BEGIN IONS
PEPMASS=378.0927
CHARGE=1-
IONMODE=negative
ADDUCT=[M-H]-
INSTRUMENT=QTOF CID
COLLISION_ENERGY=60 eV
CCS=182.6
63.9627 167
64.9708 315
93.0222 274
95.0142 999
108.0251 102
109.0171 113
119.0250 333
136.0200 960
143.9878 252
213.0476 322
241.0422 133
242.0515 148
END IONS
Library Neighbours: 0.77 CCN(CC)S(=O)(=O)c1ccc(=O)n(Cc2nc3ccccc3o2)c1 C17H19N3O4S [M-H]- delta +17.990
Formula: C17H18FN3O4S
Precursor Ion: C17H17FN3O4S-
Fragments: 213.0476 C12H6FN2O-; 136.0200 C7H3FNO-; 93.0222 C5H3NO-; 64.9708 HO2S-; 63.9627 O2S-
Groups: sulfonamide; benzene ring; pyridine; aryl fluoride
Smiles: CCN(CC)S(=O)(=O)c1ccc(=O)n(Cc2nc3cc(F)ccc3o2)c1
